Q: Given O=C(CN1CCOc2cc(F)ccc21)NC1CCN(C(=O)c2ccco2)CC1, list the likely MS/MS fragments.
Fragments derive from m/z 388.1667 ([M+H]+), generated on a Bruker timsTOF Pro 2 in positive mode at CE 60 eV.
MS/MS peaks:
83.029 54
95.013 121
109.045 23
111.024 93
118.065 21
125.040 34
138.035 425
148.055 21
151.043 34
153.059 52
166.067 999
Collision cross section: 182.7
